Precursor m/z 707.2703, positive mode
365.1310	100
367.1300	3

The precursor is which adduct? [2M+Na]+. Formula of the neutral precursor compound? C19H22N2O2S. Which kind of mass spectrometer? Bruker timsTOF Pro 2. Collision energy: stepped 20/40/60 eV. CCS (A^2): 264.7.
